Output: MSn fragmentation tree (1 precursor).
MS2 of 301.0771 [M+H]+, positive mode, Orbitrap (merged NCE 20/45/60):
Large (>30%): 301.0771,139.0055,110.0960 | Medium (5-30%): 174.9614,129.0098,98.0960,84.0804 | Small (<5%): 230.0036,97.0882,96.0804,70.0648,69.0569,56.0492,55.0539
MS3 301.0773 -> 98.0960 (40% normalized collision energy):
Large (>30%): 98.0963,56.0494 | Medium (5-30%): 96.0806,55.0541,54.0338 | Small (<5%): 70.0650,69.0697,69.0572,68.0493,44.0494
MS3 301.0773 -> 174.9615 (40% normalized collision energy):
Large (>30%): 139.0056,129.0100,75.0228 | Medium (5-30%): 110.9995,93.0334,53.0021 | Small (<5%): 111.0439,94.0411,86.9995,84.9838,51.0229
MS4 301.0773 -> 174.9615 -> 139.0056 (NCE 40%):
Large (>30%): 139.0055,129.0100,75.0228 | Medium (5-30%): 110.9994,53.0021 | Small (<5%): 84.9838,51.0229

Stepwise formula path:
C13H18ClN2O2S+ -(C7H6ClNO2S)-> C6H12N+
C13H18ClN2O2S+ -(C7H14N2)-> C6H4ClO2S+
- So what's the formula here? C13H17ClN2O2S
- Structure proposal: c1cc(Cl)cc(S(=O)(=O)N2CC(N3CCCC3)C2)c1
